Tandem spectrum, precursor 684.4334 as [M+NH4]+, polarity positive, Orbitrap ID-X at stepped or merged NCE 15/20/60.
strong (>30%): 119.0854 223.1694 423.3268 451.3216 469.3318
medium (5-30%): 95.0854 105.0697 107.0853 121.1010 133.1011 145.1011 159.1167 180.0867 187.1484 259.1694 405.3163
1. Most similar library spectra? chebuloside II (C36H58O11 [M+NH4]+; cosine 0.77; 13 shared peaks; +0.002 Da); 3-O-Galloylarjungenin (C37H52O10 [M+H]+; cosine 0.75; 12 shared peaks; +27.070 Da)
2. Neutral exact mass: 666.3979
3. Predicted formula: C36H58O11
4. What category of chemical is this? Lipids and lipid-like molecules > Prenol lipids > Triterpenoids
5. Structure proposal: O=C(OC1OC(CO)C(O)C(O)C1O)C12CCC(C)(C)C(O)C1C1=CCC3C4(C)CC(O)C(O)C(C)(C)C4C(O)CC3(C)C1(C)CC2
